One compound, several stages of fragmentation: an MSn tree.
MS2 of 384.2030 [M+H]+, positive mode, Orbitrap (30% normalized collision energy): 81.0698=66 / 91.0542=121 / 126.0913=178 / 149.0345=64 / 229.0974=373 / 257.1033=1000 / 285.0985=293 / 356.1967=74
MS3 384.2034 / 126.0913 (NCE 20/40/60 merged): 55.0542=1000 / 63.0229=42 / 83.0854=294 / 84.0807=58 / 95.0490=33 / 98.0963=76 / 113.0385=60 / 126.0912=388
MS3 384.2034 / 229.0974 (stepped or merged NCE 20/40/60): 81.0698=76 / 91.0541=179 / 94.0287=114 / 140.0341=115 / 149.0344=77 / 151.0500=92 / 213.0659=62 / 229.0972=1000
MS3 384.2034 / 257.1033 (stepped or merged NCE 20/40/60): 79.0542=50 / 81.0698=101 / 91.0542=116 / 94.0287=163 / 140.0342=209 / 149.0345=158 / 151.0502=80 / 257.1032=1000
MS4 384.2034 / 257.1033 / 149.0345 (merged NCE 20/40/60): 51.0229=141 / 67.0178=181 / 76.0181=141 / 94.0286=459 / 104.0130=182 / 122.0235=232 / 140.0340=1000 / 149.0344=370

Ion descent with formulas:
C20H26N5O3+, minus C13H14N4O2 gives C7H12NO+
C20H26N5O3+, minus C7H13NO gives C13H13N4O2+
Molecular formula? C20H25N5O3
SMILES: CC1CCCN(C(=O)C(Cc2cn(-c3cncc(C(=O)O)c3)nn2)C2CC2)C1
